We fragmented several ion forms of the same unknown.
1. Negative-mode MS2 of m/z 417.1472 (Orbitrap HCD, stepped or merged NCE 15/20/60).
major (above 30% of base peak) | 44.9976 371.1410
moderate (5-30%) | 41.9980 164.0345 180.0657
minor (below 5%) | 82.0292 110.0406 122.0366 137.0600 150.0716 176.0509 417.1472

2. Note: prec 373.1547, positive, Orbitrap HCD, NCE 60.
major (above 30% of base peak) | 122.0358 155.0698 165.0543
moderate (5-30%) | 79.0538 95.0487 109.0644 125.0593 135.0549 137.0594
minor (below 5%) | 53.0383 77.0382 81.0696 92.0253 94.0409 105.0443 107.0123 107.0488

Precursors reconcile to 372.1490 from 417.1472 as [M+HCOO]-; 372.1474 from 373.1547 as [M+H]+.
Q: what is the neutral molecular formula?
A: C20H21FN2O4
Q: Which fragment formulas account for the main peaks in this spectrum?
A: from the [M+H]+ precursor, 165.0543 C9H9O3+, 125.0593 C7H9O2+, 122.0358 C7H6O2+, 109.0644 C7H9O+, 95.0487 C6H7O+
Q: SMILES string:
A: COc1cc(OC)cc(C(=O)NCC2CC(=O)N(c3ccc(F)cc3)C2)c1
